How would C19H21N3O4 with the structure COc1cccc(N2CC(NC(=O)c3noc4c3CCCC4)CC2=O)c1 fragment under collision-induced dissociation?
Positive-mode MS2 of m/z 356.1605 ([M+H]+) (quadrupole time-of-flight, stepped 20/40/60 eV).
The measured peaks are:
> 130.0656|6 (C9H8N+)
> 131.0729|7 (C9H9N+)
> 134.0607|4 (C8H8NO+)
> 146.0605|5 (C9H8NO+)
> 147.0681|12 (C9H9NO+)
> 162.0920|27 (C10H12NO+)
> 190.0869|100 (C11H12NO2+)
> 356.1613|22 (C19H22N3O4+)
